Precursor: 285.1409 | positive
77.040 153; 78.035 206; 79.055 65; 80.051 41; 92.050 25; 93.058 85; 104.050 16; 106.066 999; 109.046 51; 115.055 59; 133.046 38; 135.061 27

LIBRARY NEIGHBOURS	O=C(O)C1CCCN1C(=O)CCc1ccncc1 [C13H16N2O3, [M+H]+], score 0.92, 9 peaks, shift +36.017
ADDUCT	[M+H]+
FORMULA	C17H17FN2O
PRECURSOR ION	C17H18FN2O+
SMILES	O=C(NCCc1cccnc1)C1(c2ccc(F)cc2)CC1
INSTRUMENT	Bruker timsTOF Pro 2
COLLISION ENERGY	60 eV
